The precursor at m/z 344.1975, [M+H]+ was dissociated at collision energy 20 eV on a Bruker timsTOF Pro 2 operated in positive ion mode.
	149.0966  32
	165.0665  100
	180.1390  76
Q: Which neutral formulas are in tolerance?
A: C19H25N3O3 (+1.8 ppm), C17H30NO4P (-3.0 ppm), C9H26FN9O2S (-3.5 ppm), C14H31FNO5P (-6.3 ppm); 40 CHNOPSFCl formulas within 10 ppm
Q: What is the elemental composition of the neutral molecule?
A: C19H25N3O3
Q: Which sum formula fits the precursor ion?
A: C19H26N3O3+
Q: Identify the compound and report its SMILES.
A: Cc1ccn(C)c(=O)c1NC(=O)N(C)Cc1cccc(OC(C)C)c1
Q: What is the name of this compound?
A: 1-(1,4-dimethyl-2-oxo-1,2-dihydropyridin-3-yl)-3-methyl-3-{[3-(propan-2-yloxy)phenyl]methyl}urea
